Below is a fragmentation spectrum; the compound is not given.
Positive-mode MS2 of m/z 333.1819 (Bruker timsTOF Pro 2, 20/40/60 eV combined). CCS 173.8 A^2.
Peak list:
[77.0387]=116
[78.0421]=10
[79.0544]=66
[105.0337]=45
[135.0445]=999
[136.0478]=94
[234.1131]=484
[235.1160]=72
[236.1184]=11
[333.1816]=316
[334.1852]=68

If [M+H]+ is correct, the neutral compound is 333.1819 - 1.0073 = 332.1746 Da.
At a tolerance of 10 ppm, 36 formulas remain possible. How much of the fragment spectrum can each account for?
C11H24N8O2S +1.0 ppm, 93%
C18H24N2O4 +3.1 ppm, 92%
C16H21FN6O -4.4 ppm, 92%
C12H25N6O3P +6.2 ppm, 93%
Equal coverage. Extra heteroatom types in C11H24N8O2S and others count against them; C18H24N2O4 stands (+3.1 ppm, RDBE 8).
Observed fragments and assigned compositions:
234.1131 C13H16NO3+, loss of C5H9NO
135.0445 C8H7O2+, loss of C10H18N2O2
105.0337 C7H5O+, loss of C11H20N2O3
79.0544 C6H7+, loss of C12H18N2O4
77.0387 C6H5+, loss of C12H20N2O4; phenyl
Fragments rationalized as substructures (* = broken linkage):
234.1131 *C1CC(OC)CN1Cc1cccc2c1OCO2
135.0445 *Cc1cccc2c1OCO2
On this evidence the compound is (2S,4S)-1-[(1,3-dioxaindan-4-yl)methyl]-4-methoxy-2-(pyrrolidine-1-carbonyl)pyrrolidine (C18H24N2O4), SMILES COC1CC(C(=O)N2CCCC2)N(Cc2cccc3c2OCO3)C1.
